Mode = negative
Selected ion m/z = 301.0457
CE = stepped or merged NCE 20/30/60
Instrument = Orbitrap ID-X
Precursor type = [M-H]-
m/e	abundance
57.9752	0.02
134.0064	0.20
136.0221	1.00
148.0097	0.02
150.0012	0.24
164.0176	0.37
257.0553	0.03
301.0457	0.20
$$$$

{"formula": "C15H11FN2O2S", "smiles": "O=C(Cn1c(=O)sc2ccccc21)Nc1cccc(F)c1", "name": "N-(3-fluorophenyl)-2-(2-oxo-1,3-benzothiazol-3(2H)-yl)acetamide"}
